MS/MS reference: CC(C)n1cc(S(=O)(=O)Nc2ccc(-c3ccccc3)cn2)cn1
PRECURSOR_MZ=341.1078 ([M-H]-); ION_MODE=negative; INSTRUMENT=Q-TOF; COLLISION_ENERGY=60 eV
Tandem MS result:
mz <- c(167.0617, 116.0508, 169.0773, 109.0769, 67.0301, 140.0510, 93.0454, 166.0642)
intensity <- c(999, 132, 122, 81, 63, 47, 29, 24)
ann <- c("C11H7N2-", NA, "C11H9N2-", "C6H9N2-", "C3H3N2-", NA, "C5H5N2-", NA)
